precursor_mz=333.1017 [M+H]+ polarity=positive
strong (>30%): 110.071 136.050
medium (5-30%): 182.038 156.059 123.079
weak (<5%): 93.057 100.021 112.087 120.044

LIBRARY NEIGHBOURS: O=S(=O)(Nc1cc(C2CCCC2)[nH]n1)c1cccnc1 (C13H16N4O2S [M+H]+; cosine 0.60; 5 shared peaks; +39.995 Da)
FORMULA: C15H16N4O3S
SMILES: COC(=O)c1ccc(NC(=O)Nc2c3c(nn2C)CSC3)cc1
INSTRUMENT: Orbitrap ID-X
COLLISION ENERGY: NCE 60
